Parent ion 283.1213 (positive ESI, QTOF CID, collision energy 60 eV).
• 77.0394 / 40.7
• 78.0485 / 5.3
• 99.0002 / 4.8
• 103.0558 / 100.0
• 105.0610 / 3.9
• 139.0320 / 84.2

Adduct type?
[M+H]+
Exact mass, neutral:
282.1135
Which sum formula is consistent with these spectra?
C14H19ClN2O2
Q: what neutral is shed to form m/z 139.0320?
C6H12N2O2
Telltale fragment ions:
77.0394 = phenyl
Structure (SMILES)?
COC1CC(C(N)=O)N(Cc2ccc(C)c(Cl)c2)C1
Molecule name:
(2S,4S)-1-[(3-chloro-4-methylphenyl)methyl]-4-methoxypyrrolidine-2-carboxamide
